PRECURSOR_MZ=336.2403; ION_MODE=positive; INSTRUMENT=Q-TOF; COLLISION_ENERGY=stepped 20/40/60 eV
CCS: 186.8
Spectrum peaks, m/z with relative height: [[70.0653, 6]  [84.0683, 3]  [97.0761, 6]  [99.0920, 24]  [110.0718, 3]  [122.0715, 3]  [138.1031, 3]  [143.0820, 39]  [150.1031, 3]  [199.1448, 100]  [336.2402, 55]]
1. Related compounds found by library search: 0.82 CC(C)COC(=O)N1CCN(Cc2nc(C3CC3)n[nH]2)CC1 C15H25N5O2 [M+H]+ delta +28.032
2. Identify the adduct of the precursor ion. [M+H]+
3. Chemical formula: C17H29N5O2
4. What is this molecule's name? 2-methylpropyl 4-[(5-cyclobutyl-4-methyl-4H-1,2,4-triazol-3-yl)methyl]piperazine-1-carboxylate
5. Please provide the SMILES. CC(C)COC(=O)N1CCN(Cc2nnc(C3CCC3)n2C)CC1
